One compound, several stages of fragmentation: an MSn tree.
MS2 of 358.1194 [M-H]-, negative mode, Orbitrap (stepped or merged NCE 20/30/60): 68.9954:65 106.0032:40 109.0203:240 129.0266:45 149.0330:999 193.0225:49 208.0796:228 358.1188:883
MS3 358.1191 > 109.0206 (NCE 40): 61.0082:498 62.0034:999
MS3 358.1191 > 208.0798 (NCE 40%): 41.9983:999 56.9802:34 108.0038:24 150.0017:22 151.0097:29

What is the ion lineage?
C16H19F3N3OS- -(C11H17F2NOS)-> C5H2FN2-
C16H19F3N3OS- -(C5H5F3N2)-> C11H14NOS-
Candidate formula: C16H20F3N3OS. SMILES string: CC(C)CC(C)c1sccc1NC(=O)c1cn(C)nc1C(F)(F)F. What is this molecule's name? Penthiopyrad.
